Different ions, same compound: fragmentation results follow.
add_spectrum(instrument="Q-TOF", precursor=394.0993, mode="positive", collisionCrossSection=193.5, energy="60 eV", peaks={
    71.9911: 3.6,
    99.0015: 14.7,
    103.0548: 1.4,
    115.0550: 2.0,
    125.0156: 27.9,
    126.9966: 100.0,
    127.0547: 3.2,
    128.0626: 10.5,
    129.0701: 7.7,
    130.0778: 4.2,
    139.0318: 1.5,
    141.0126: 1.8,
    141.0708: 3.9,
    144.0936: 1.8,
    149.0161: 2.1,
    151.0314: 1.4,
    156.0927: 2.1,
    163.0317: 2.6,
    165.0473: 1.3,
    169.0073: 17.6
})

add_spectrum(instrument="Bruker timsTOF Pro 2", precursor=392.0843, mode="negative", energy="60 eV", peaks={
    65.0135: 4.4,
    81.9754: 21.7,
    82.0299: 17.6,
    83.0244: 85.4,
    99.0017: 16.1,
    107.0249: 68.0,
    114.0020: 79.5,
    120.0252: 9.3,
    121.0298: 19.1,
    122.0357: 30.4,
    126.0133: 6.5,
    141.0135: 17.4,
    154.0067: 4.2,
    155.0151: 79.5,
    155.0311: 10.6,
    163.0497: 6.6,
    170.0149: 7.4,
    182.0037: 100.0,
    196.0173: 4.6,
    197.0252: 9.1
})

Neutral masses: 393.0920 from 394.0993 as [M+H]+, 393.0916 from 392.0843 as [M-H]-.
1. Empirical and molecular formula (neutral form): C18H20ClN3O3S
2. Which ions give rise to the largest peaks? from the [M+H]+ precursor, 169.0073 C6H5N2O2S+, 128.0626 C10H8+, 126.9966 C4H3N2OS+, 125.0156 C7H6Cl+, 99.0015 C3H3N2S+
3. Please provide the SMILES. CC(=O)Nc1nc(C(=O)NCC2(c3cccc(Cl)c3)CCOCC2)cs1
